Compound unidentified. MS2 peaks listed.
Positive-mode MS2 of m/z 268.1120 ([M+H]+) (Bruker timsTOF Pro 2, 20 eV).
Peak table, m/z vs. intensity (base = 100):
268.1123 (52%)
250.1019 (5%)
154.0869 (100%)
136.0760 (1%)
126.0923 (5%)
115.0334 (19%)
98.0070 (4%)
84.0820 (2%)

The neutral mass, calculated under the [M+H]+ assumption, is 268.1120 - 1.0073 = 267.1047 Da.
The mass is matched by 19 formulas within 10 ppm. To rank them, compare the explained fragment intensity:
C12H17N3O2S +2.2 ppm, 100%
C9H18FN3O3S -2.1 ppm, 99%
C7H18ClN7S +5.4 ppm, 96%
C9H15F2N3O4 +6.2 ppm, 96%
Going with C12H17N3O2S here - most fragments fit it, +2.2 ppm off, RDBE 6.
How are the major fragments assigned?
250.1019 C12H16N3OS+, loss of water (H2O)
154.0869 C8H12NO2+, loss of C4H6N2S
126.0923 C7H12NO+, loss of C5H6N2OS
115.0334 C4H7N2S+, loss of C8H11NO2
98.0070 C4H4NS+, loss of C8H14N2O2
The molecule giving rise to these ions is CN1CCCCC(C(=O)NCc2nccs2)C1=O (C12H17N3O2S).
